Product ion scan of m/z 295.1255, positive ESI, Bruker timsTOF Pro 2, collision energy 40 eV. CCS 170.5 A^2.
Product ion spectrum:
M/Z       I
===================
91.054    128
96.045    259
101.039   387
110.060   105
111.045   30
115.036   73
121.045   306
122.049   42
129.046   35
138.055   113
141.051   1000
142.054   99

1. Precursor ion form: [M+H]+
2. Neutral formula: C15H16F2N2O2
3. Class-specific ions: 91.054 = benzyl/tropylium
4. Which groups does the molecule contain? amide, benzene ring, aryl fluoride
5. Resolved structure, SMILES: CCc1noc(C)c1C(=O)NC(C)c1ccc(F)c(F)c1
6. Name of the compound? N-[1-(3,4-difluorophenyl)ethyl]-3-ethyl-5-methyl-1,2-oxazole-4-carboxamide
